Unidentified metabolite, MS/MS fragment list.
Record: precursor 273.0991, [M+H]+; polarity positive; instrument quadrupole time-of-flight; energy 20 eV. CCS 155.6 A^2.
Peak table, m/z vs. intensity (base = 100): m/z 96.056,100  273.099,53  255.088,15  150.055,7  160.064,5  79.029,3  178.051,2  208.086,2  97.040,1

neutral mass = 272.0909
precursor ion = C13H13N4O3+
fragments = 255.088 C13H11N4O2+, 160.064 C9H8N2O+, 150.055 C8H8NO2+, 96.056 C4H6N3+
formula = C13H12N4O3
groups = amide, nitro, benzene ring
smiles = O=C(CCc1cccc([N+](=O)[O-])c1)Nc1cnccn1
name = 3-(3-nitrophenyl)-N-(pyrazin-2-yl)propanamide
